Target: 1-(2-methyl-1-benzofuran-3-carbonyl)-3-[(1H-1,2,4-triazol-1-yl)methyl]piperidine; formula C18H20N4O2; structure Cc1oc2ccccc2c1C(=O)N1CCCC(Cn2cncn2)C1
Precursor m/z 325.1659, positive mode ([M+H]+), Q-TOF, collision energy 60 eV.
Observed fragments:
(77.0395 26) = C6H5+
(103.0549 55) = C8H7+
(131.0499 16) = C9H7O+
(159.0448 100) = C10H7O2+
